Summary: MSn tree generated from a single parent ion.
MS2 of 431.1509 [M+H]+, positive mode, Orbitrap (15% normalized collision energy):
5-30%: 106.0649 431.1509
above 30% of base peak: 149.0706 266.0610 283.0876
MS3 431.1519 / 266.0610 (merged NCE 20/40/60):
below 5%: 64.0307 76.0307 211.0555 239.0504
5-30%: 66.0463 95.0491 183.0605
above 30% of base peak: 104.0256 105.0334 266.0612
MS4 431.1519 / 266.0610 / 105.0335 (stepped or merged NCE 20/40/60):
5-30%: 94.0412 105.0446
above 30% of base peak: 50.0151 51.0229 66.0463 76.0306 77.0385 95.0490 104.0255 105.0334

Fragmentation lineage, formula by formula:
C24H20FN4O3+, minus C8H11N3O gives C16H9FNO2+, minus C9H4FNO gives C7H5O+
Write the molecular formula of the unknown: C24H19FN4O3
SMILES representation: NC(=O)Nc1ccc(CNC(=O)c2ccccc2-c2ncc(-c3ccc(F)cc3)o2)cc1
